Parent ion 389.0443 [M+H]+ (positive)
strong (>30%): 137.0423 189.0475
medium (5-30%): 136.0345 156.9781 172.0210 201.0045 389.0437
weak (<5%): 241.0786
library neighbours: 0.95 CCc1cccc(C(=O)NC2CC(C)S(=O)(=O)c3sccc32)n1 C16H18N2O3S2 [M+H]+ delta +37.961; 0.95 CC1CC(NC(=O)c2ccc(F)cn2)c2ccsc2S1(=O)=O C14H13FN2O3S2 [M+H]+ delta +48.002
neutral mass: 388.0363
formula: C15H14F2N2O4S2
precursor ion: C15H15F2N2O4S2+
smiles: C1C(NC(=O)c2ccc(OC(F)F)cn2)c2ccsc2S(=O)(=O)C1C
instrument: Bruker timsTOF Pro 2
collision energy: 20 eV
ccs: 184.4
